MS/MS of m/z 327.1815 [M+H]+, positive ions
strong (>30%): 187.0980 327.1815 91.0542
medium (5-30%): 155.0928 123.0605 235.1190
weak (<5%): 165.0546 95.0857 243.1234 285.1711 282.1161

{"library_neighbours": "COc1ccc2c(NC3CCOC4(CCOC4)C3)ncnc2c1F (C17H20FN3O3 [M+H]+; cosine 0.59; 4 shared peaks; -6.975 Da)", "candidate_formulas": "C18H22N4O2 (-0.2 ppm), C13H25F3N4S (-3.0 ppm), C17H26O6 (+3.9 ppm); 17 CHNOPSFCl formulas within 5 ppm", "formula": "C18H22N4O2", "fragments": "285.1711 C16H21N4O+; 243.1234 C13H15N4O+; 187.0980 C10H11N4+; 95.0857 C7H11+; 91.0542 C7H7+", "smiles": "CCn1c(NC(=O)CCC2CCOCC2)nc2cc(C#N)ccc21", "instrument": "Orbitrap ID-X", "collision_energy": "NCE 20"}
